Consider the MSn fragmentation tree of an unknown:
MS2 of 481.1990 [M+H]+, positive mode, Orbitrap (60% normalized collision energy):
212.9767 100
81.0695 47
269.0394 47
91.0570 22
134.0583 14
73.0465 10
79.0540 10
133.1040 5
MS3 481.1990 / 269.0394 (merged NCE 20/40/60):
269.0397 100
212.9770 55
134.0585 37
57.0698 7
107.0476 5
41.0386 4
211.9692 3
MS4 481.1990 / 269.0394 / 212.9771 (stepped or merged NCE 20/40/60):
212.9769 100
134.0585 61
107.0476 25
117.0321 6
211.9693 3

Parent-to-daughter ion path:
C22H38BrN4OSi+, minus C12H24OSi gives C10H14BrN4+, minus C4H8 gives C6H6BrN4+
Formula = C22H37BrN4OSi
Smiles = CCCCNc1ncc2c(Br)cn(C3CCC(O[Si](C)(C)C(C)(C)C)CC3)c2n1
